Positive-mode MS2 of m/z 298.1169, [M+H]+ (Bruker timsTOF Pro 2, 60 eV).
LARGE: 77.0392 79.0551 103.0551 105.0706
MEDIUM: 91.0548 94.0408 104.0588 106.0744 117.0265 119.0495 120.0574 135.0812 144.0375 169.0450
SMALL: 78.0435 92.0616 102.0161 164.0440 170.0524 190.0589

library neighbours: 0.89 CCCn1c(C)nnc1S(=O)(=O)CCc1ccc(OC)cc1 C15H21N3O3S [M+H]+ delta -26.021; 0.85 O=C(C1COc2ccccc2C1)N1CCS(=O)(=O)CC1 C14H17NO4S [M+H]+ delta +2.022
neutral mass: 297.1089
formula: C14H14F3N3O
smiles: COc1ccccc1C(C)Nc1nccc(C(F)(F)F)n1
